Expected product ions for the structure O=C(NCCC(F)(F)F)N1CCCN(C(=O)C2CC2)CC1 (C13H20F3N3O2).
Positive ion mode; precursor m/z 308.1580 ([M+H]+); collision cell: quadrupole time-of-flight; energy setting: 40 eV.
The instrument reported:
data <- data.frame(mz = c(69.0339, 84.0810, 99.0554, 101.1078, 126.0920, 127.0873, 169.1347, 195.1135),
  intensity = c(5, 8, 4, 57, 20, 100, 8, 14),
  label = c("C4H5O+", "C5H10N+", "C4H7N2O+", "C5H13N2+", "C7H12NO+", "C6H11N2O+", "C9H17N2O+", "C10H15N2O2+"))
Ion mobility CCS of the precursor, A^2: 160.1
